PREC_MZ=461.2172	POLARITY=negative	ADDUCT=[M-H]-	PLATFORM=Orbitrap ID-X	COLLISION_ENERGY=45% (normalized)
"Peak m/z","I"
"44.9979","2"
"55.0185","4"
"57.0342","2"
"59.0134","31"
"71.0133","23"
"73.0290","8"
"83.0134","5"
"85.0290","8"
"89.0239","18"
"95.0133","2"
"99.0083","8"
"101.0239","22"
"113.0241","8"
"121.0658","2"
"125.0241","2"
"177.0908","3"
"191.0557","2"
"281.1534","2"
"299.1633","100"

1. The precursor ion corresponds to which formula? C25H33O8-
2. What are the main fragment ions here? 299.1633 C19H23O3-, 101.0239 C4H5O3-, 89.0239 C3H5O3-, 71.0133 C3H3O2-, 59.0134 C2H3O2-
3. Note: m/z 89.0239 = C3H5O3-
4. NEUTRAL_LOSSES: C6H10O5 (an anhydrohexose) to 299.1633
5. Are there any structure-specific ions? 113.0241 = hexuronic-acid or hexose ring fragment; 59.0134 = acetate or sugar cross-ring ion
6. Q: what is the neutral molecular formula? C25H34O8
7. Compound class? Linear diarylheptanoids
8. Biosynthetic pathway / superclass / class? Shikimates and Phenylpropanoids > Diarylheptanoids
9. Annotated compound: (2r,3r,4s,5s,6r)-2-[1,7-bis(4-hydroxyphenyl)heptan-3-yloxy]-6-(hydroxymethyl)oxane-3,4,5-triol
10. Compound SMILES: OCC1OC(OC(CCCCc2ccc(O)cc2)CCc2ccc(O)cc2)C(O)C(O)C1O
